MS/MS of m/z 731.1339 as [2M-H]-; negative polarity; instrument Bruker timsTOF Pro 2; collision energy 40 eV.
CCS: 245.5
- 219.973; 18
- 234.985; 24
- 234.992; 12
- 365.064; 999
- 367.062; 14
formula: C16H18N2O4S2
name: N1-(5-methyl-2,3-dihydro-1H-inden-1-yl)benzene-1,3-disulfonamide
smiles: Cc1ccc2c(c1)CCC2NS(=O)(=O)c1cccc(S(N)(=O)=O)c1
